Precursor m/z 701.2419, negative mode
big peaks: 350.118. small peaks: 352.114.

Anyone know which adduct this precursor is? [2M-H]-
Which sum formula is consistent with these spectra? C16H21N3O4S
What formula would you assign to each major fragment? 350.118 C16H20N3O4S-
Instrument: Bruker timsTOF Pro 2
CE: 20 eV
Collision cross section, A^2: 255.4
